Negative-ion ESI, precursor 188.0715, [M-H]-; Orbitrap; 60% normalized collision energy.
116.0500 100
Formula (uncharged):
C11H11NO2
Name:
3-(1H-indol-1-yl)propanoic acid
What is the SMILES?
O=C(O)CCn1ccc2ccccc21
